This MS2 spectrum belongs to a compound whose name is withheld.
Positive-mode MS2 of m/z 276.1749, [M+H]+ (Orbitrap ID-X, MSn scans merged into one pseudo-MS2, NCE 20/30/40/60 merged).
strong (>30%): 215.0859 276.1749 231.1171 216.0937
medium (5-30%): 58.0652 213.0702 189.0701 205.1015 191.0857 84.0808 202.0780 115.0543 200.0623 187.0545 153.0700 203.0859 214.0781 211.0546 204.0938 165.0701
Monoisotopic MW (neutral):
275.1674
Diagnostic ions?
58.0652 = dimethyliminium
So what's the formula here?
C20H21N
Top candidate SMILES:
CN(C)CCC=C1c2ccccc2C=Cc2ccccc21
What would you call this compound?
cyclobenzaprine
